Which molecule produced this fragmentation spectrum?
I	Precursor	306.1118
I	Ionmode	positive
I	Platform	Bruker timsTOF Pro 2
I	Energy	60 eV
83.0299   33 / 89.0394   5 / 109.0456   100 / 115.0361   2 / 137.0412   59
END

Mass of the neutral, [M+H]+ basis: 306.1118 - 1.0073 = 305.1045 Da
With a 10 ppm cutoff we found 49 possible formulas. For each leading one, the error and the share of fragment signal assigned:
C9H13F2N7O3 -0.9 ppm, 100%
C17H17F2NS -1.5 ppm, 100%
C11H16F5NO3 -1.7 ppm, 100%
C14H15F4NO2 +2.1 ppm, 100%
C12H12FN7O2 +2.9 ppm, 100%
Fragments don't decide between C14H15F4NO2 and C9H13F2N7O3 here. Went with C14H15F4NO2 (+2.1 ppm, RDBE 6).
Proposed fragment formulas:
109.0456 C4H7F2O+, loss of C10H9F2NO
89.0394 C4H6FO+, loss of C10H10F3NO
Compound: 1-(2-fluoro-5-methylbenzoyl)-4-(trifluoromethyl)piperidin-4-ol. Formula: C14H15F4NO2. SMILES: C1CC(O)(C(F)(F)F)CCN1C(=O)c1cc(C)ccc1F.
